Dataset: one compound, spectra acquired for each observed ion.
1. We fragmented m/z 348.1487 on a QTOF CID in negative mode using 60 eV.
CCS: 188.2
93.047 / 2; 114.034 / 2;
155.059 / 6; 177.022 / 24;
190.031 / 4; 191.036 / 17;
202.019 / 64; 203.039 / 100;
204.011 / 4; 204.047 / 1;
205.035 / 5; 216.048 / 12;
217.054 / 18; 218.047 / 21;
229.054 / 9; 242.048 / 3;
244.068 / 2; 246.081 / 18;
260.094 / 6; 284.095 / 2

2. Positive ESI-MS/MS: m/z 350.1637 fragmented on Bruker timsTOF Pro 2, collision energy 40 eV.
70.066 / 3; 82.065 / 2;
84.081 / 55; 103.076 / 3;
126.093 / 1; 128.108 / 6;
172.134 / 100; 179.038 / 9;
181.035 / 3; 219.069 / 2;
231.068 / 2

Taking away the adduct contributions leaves 349.1560 from 348.1487 as [M-H]-; 349.1564 from 350.1637 as [M+H]+.
{"formula": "C18H24ClN3O2", "fragments": "from the [M+H]+ precursor, 179.038 C9H8ClN2+; 172.134 C9H18NO2+; 128.108 C7H14NO+; 84.081 C5H10N+; 70.066 C4H8N+", "smiles": "CCOCC(O)CN1CCCC1c1nc(-c2ccc(Cl)cc2)c[nH]1"}
